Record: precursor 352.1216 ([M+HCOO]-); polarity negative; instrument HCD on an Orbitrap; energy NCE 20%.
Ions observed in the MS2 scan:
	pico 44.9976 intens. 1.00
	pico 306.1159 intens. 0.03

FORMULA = C16H21NO3S
PRECURSOR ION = C17H22NO5S-
NEUTRAL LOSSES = CH2O2 (formic acid from the adduct) to 306.1159
RDBE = 7
SMILES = c1ccc(C(CCO)CCNC(=O)c2cc(C)oc2C)s1
